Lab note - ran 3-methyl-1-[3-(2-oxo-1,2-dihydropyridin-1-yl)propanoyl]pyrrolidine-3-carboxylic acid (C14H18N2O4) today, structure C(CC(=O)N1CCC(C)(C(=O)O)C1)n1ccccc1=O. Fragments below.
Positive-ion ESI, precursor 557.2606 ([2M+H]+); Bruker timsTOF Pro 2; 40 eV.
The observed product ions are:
279.1335;1000 150.0571;348 184.0969;249 138.0923;232 184.1028;92 184.1134;71
Collision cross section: 208.1
